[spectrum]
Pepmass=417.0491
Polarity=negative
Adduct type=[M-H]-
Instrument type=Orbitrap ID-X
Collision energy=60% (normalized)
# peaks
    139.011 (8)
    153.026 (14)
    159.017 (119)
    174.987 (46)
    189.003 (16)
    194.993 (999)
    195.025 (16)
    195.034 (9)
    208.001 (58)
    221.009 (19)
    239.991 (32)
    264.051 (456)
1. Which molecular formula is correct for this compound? C17H15Cl2F3N4O
2. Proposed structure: O=C(Nc1cccc(Cl)c1)N1CCN(c2ncc(C(F)(F)F)cc2Cl)CC1
3. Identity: 4-[3-CHLORO-5-(TRIFLUOROMETHYL)PYRIDIN-2-YL]-N-(3-CHLOROPHENYL)PIPERAZINE-1-CARBOXAMIDE
